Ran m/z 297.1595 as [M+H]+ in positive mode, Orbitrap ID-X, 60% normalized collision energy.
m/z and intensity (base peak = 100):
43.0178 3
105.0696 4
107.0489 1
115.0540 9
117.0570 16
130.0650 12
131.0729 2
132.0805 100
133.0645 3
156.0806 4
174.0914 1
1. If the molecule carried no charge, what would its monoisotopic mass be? 296.1525
2. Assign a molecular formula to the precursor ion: C18H21N2O2+
3. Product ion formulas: 132.0805 C9H10N+; 130.0650 C9H8N+; 117.0570 C8H7N+; 115.0540 C9H7+; 105.0696 C8H9+
4. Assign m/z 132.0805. C9H10N+
5. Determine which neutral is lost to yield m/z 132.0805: C9H11NO2
6. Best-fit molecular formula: C18H20N2O2
7. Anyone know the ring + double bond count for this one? 10
8. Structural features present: amide, phenol, secondary amine, benzene ring
9. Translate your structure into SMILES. CC(=O)N1CCC(NCc2cccc(O)c2)c2ccccc21
